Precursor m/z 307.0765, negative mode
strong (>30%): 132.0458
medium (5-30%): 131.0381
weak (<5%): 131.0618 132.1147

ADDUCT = [M-H]-
FORMULA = C14H16N2O4S
FRAGMENTS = 132.0458 C8H6NO-, 131.0618 C8H7N2-, 131.0381 C8H5NO-
NAME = 2-(4-cyano-2-methylphenoxy)-N-(1,1-dioxo-1lambda6-thiolan-3-yl)acetamide
SMILES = Cc1cc(C#N)ccc1OCC(=O)NC1CCS(=O)(=O)C1
INSTRUMENT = Bruker timsTOF Pro 2
COLLISION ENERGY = 40 eV
CCS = 172.6
